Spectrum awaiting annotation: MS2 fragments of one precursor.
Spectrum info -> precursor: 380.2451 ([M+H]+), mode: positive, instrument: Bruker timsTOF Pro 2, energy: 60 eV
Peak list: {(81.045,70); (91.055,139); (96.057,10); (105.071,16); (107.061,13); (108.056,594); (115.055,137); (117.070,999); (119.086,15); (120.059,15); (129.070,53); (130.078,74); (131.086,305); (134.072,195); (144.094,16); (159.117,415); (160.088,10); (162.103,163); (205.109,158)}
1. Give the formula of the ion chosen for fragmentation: C22H30N5O+
2. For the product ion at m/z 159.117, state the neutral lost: C10H15N5O
3. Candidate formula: C22H29N5O
4. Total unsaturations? 11
5. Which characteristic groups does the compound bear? aniline nitrogen, urea, benzene ring, piperidine
6. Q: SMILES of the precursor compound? CC(NC(=O)NC1CCN(c2cccnn2)CC1)c1ccc2c(c1)CCCC2
